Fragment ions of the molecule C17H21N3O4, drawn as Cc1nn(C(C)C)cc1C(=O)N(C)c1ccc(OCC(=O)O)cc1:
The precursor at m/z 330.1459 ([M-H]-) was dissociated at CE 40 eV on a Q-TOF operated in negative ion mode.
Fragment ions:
strong (>30%): 257.1168 272.1404 [C15H18N3O2-]
medium (5-30%): 242.0930 [C13H12N3O2-] 256.1086 [C14H14N3O2-] 214.0620 215.0693
weak (<5%): 134.0243 [C7H4NO2-] 230.0932 [C12H12N3O2-] 214.0982 [C12H12N3O-] 199.0876 [C12H11N2O-]
